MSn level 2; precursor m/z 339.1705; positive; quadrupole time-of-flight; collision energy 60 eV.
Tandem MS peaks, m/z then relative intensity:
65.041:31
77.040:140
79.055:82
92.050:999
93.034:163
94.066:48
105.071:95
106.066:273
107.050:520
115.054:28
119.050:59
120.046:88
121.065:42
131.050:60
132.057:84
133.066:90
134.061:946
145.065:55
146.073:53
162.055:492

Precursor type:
[M+H]+
Molecular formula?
C20H22N2O3
Degree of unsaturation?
11
Substructures:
amide; phenol; benzene ring; piperidine
SMILES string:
CC(=O)Nc1cccc(C(=O)N2CCC(c3ccc(O)cc3)CC2)c1
